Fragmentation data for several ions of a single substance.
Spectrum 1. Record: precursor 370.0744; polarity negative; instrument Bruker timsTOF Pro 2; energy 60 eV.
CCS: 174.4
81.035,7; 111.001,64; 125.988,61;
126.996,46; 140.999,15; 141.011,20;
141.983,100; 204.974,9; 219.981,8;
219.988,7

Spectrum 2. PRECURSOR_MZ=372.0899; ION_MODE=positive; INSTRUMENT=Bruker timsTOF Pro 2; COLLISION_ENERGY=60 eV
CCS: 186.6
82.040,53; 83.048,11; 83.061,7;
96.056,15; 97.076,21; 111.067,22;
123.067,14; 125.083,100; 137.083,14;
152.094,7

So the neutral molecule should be 371.0817 from 370.0744 as [M-H]-; 371.0826 from 372.0899 as [M+H]+.
Elemental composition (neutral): C14H18ClN5O3S. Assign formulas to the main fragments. from the [M-H]- precursor, 204.974 C7H6ClO3S-, 141.011 C7H6ClO-, 126.996 C6H4ClO-, 111.001 C6H4Cl-. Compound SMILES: COc1ccc(Cl)cc1S(=O)(=O)N1CCN(Cc2nc[nH]n2)CC1.
